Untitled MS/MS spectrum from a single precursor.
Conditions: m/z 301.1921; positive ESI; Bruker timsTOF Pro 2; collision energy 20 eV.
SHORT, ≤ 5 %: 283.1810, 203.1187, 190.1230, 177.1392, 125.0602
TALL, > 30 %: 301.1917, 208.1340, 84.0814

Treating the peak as [M+H]+ leaves a neutral of 301.1921 - 1.0073 = 300.1848 Da.
Q: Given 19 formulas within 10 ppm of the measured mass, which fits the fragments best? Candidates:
C15H25FN2O3 -0.3 ppm, 96%
C9H26FN6O2P +3.1 ppm, 99%
C18H24N2O2 +3.5 ppm, 100%
C8H22F2N8O2 +4.8 ppm, 99%
Of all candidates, C18H24N2O2 explains the product ions best (+3.5 ppm, RDBE 8).
Sub-formulas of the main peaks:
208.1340 C12H18NO2+, loss of C6H7N
177.1392 C11H17N2+, loss of C7H8O2
84.0814 C5H10N+, loss of C13H15NO2; tetrahydropyridinium (piperidine type)
Likely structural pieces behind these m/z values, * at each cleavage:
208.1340 *C1CCCN(C(=O)C2CC3CCC2O3)C1
177.1392 *N1CCCC(Nc2ccccc2)C1
84.0814 *C1CCCN(*)C1
Verdict: O=C(C1CC2CCC1O2)N1CCCC(Nc2ccccc2)C1 (formula C18H24N2O2).
